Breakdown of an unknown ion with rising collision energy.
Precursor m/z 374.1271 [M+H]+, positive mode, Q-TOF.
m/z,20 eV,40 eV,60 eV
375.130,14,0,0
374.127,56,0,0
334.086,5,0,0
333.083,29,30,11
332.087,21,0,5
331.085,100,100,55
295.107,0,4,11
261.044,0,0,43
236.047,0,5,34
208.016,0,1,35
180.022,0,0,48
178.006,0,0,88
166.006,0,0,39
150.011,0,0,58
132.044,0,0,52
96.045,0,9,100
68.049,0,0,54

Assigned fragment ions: 331.085 C17H16ClN2O3+; 295.107 C17H15N2O3+; 261.044 C13H10ClN2O2+; 132.044 C8H6NO+; 68.049 C4H6N+. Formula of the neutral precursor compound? C19H20ClN3O3. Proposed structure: CN1CCc2nc(C=Cc3cc(Cl)c4c(c3)OCCCO4)[nH]c(=O)c2C1.
